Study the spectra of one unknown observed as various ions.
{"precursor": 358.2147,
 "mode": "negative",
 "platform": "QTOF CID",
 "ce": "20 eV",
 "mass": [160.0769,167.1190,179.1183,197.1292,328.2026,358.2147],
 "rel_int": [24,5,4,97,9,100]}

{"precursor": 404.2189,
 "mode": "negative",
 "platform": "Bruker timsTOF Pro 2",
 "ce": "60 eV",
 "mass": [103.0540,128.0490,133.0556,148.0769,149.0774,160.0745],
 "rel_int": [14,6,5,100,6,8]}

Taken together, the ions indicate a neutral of 359.2220 from 358.2147 as [M-H]-; 359.2207 from 404.2189 as [M+HCOO]-.
Molecular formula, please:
C20H29N3O3
Which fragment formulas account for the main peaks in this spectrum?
from the [M-H]- precursor, 328.2026 C19H26N3O2-, 197.1292 C10H17N2O2-, 179.1183 C10H15N2O-, 167.1190 C9H15N2O-, 160.0769 C10H10NO-
What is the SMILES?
CNC(=O)c1cccc(CCNC(=O)C2COCCN2C2CCCC2)c1
